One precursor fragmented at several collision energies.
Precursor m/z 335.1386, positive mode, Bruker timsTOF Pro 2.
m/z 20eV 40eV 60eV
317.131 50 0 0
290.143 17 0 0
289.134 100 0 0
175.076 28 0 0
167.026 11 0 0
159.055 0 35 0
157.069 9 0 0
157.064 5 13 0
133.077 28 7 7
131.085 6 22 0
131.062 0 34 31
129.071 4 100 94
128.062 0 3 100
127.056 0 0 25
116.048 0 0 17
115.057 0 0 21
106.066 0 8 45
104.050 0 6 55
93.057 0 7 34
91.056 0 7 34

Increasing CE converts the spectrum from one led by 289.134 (C19H17N2O+) to one led by 128.062 (C10H8+).
{"adduct": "[M+H]+", "fragments": "317.131 C20H17N2O2+, 290.143 C19H18N2O+, 289.134 C19H17N2O+, 175.076 C11H11O2+, 159.055 C9H7N2O+, 157.064 C11H9O+, 133.077 C8H9N2+, 131.085 C10H11+", "formula": "C20H18N2O3", "smiles": "N#CCc1ccc(NC(=O)CC2(C(=O)O)Cc3ccccc3C2)cc1"}
